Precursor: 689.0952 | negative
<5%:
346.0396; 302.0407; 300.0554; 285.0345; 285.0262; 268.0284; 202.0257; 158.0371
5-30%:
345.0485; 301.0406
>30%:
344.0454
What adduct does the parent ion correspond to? [2M-H]-
From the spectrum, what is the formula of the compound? C16H12ClN3O4
Substance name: 4-chloro-2-methoxy-N-[3-(5-oxo-4,5-dihydro-1,2,4-oxadiazol-3-yl)phenyl]benzamide
Propose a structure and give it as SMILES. COc1cc(Cl)ccc1C(=O)Nc1cccc(-c2noc(=O)[nH]2)c1
Which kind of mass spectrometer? Bruker timsTOF Pro 2
CE: 20/40/60 eV combined
CCS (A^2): 247.3
